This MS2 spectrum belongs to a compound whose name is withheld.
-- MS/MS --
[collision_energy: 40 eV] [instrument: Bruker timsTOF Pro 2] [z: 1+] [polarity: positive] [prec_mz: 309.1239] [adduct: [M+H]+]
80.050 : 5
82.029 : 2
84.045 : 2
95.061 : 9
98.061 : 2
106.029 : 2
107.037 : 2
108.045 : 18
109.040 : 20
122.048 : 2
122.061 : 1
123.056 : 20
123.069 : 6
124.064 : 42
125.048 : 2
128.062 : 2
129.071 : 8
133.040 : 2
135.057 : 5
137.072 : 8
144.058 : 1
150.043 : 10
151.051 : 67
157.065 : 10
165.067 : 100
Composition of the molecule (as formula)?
C18H16N2O3
Give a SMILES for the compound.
c1(OC)ccc(NC(=O)COc2cccc3ccccc23)cn1
